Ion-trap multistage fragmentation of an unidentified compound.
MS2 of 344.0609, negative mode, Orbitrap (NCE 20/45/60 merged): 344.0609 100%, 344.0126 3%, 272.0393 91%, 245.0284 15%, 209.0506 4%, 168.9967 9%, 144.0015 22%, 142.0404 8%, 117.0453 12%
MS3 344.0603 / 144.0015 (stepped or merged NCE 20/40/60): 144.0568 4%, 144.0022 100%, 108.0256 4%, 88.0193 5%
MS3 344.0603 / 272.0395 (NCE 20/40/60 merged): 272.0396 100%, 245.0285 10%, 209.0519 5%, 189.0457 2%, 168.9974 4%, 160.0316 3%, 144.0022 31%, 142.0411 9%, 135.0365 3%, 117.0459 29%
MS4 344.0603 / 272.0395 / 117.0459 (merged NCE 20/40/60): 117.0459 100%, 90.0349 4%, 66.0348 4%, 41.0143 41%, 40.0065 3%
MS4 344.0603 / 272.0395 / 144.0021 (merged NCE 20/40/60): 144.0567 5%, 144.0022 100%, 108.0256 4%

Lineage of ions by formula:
C17H12ClFN3O2-, minus C11H8N2O2 gives C6H4ClFN-
C17H12ClFN3O2-, minus C3H4O2 gives C14H8ClFN3-, minus C8H4N2 gives C6H4ClFN-
{"adduct": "[M-H]-", "formula": "C17H13ClFN3O2", "smiles": "CCOC(=O)c1nc(Nc2ccc(F)c(Cl)c2)c2ccccc2n1"}
